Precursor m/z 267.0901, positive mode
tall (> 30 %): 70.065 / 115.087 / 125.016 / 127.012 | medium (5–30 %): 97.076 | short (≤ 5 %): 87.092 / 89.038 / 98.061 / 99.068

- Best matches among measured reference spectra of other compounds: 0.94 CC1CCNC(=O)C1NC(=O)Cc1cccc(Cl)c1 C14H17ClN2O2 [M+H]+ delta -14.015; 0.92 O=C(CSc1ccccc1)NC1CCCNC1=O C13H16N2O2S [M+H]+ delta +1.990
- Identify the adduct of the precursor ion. [M+H]+
- Neutral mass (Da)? 266.0822
- Formula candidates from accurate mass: C8H12F2N4O4 (+0.6 ppm), C6H14F4N4OS (+1.4 ppm), C13H15ClN2O2 (+2.3 ppm), C9H8F2N8 (-4.4 ppm), C11H19FO2S2 (+6.7 ppm); 26 CHNOPSFCl formulas within 10 ppm
- Provide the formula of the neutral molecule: C13H15ClN2O2
- Main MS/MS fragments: 125.016 C7H6Cl+, 115.087 C5H11N2O+, 70.065 C4H8N+
- Anything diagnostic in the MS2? 125.016 = chlorobenzyl
- Structural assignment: O=C(Cc1cccc(Cl)c1)NC1CCCNC1=O
- Instrument: Bruker timsTOF Pro 2
- CE: 40 eV
- Collision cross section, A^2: 159.4
